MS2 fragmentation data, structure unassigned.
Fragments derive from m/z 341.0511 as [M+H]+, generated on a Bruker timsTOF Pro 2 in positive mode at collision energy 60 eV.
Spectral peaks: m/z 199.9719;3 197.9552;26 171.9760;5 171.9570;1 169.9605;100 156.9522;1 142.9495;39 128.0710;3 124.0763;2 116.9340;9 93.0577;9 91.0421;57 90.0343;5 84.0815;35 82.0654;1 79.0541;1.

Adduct [M+H]+ -> M = 341.0511 - 1.0073 = 340.0438 Da
The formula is C14H17BrN2O3 (+4.6 ppm, RDBE 7).
Formulas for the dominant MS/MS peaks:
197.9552 C7H5BrNO+, loss of C7H13NO2
169.9605 C6H5BrN+, loss of C8H13NO3
93.0577 C6H7N+, loss of C8H11BrNO3
91.0421 C6H5N+, loss of C8H13BrNO3
84.0815 C5H10N+, loss of C9H8BrNO3; tetrahydropyridinium (piperidine type)
Substructure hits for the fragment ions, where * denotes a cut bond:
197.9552 *C(=O)c1cncc(Br)c1C
169.9605 *c1cncc(Br)c1C
93.0577 *c1cncc(*)c1C
91.0421 *c1cncc(*)c1C
Annotation: c1ncc(C(=O)N2CCCCC2CC(=O)O)c(C)c1Br, C14H17BrN2O3
